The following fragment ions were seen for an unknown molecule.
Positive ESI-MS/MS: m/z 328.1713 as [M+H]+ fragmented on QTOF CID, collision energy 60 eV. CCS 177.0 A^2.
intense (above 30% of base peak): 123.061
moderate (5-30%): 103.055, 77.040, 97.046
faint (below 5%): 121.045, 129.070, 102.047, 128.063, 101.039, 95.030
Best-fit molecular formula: C20H22FNO2. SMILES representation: Cc1ccc(F)c(CN(C)C(=O)C2(O)CCc3ccccc3C2)c1.
